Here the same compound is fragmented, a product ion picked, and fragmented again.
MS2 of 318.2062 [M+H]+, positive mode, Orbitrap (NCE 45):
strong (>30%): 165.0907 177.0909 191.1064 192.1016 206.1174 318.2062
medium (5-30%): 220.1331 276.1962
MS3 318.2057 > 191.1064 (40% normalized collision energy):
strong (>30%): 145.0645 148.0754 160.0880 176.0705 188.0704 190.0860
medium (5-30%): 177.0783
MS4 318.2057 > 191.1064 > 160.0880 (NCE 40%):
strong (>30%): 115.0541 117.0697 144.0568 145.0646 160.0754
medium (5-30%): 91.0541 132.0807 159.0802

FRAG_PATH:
C19H28NO3+ -(C7H13NO)-> C12H15O2+ -(CH3O)-> C11H12O+
- What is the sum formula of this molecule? C19H27NO3
- SMILES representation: C1CC(=O)C(CC(C)C)C2c3cc(OC)c(OC)cc3CCN12
